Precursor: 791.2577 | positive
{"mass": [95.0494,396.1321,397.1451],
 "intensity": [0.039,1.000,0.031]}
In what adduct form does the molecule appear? [2M+H]+. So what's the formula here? C19H17F4N3O2. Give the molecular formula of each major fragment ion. 95.0494 C6H7O+. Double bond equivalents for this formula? 11. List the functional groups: amide, benzene ring, pyrrolidine, trifluoromethyl, aryl fluoride, alkyne. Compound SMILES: CC(C)C#CC(=O)N1CCC(c2nc(-c3ccc(F)cc3)no2)(C(F)(F)F)C1. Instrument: Bruker timsTOF Pro 2. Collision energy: 40 eV. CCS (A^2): 278.6.
